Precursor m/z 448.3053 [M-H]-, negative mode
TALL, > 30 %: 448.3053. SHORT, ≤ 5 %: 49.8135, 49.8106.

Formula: C26H43NO5. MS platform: Orbitrap ID-X. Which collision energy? NCE 20.
